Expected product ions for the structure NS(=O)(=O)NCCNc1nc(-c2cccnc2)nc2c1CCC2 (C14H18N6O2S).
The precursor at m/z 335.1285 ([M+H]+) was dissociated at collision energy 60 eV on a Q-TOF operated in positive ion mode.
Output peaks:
225.114:100 [C13H13N4+]
213.114:35 [C12H13N4+]
196.088:25 [C12H10N3+]
107.061:15
239.130:13 [C14H15N4+]
109.076:13
121.077:12 [C7H9N2+]
211.103:11
Collision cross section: 178.1
